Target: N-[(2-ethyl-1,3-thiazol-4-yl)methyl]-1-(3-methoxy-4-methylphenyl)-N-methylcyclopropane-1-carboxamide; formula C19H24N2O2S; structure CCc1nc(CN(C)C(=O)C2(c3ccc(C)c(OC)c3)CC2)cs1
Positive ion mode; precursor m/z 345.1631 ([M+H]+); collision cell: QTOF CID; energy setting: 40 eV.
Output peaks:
161.0967 100
105.0703 38
146.0730 35
126.0376 30
131.0860 14
91.0546 9
129.0702 8
70.9952 7
133.1019 7
121.0654 6
CCS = 185.3
